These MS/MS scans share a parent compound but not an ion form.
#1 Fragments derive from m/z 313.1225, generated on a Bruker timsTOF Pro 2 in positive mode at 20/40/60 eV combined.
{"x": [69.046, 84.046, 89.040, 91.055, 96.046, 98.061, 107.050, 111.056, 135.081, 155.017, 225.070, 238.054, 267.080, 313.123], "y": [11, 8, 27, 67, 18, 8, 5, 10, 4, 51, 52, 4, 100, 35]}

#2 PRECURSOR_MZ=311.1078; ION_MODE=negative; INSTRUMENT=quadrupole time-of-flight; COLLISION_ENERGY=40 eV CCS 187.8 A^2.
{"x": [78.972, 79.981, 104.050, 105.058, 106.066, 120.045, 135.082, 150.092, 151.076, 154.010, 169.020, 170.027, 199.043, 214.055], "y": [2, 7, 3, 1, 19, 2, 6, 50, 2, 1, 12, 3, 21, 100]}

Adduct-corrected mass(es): 312.1152 from 313.1225 as [M+H]+, 312.1151 from 311.1078 as [M-H]-.
formula: C14H20N2O4S
fragments: from the [M-H]- precursor, 214.055 C9H12NO3S-, 199.043 C9H11O3S-, 169.020 C7H7NO2S-, 135.082 C9H11O-, 79.981 H2NO2S-
smiles: O=S(=O)(NC1CC(=O)N(C)C1)c1cccc(COCC)c1
